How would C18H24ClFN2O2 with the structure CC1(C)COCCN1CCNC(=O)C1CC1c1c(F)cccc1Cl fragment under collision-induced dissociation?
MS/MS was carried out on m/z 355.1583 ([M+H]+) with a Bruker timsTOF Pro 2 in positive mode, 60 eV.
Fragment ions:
- Big peaks (over 30%): 133.045; 134.053; 143.006
- Mid-size peaks (5 to 30%): 149.016; 162.049; 169.023; 197.018; 240.060
- Small peaks (up to 5%): 161.041
CCS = 182.1
